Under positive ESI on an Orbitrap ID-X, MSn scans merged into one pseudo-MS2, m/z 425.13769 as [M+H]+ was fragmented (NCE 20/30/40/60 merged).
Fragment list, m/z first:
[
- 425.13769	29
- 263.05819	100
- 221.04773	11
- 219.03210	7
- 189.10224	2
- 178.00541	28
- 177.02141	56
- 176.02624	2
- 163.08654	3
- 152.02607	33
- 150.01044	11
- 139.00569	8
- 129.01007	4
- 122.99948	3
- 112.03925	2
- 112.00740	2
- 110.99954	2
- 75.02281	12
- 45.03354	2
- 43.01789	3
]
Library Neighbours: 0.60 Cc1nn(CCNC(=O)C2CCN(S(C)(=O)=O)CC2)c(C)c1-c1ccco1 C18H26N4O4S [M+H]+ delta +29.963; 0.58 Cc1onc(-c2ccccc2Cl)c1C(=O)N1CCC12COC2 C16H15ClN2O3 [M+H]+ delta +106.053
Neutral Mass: 424.1302
Formula: C22H21ClN4O3
Smiles: n1c(C)c(-c2ccco2)c(C)n1CCNC(=O)c1c(-c2ccccc2Cl)noc1C
